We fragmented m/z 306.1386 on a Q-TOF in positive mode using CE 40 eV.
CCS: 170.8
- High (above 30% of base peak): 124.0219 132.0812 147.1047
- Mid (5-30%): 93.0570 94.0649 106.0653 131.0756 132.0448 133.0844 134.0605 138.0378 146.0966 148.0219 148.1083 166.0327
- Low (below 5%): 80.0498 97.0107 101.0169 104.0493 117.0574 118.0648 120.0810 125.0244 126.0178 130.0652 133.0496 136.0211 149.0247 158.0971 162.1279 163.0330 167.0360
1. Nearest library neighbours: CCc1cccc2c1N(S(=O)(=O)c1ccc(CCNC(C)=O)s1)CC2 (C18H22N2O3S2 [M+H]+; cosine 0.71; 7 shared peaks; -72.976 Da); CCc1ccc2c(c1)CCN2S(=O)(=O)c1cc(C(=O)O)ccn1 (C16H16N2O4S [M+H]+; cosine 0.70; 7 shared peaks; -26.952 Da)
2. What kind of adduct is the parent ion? [M+H]+
3. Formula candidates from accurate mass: C14H19N5OS (+1.0 ppm), C10H19N5O6 (-7.2 ppm), C14H16FN5O2 (+8.3 ppm); 27 CHNOPSFCl formulas within 10 ppm
4. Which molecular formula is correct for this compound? C14H19N5OS
5. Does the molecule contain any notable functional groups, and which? amide; thioether; benzene ring
6. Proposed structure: CCC(C)c1ccccc1NC(=O)CSc1nnnn1C
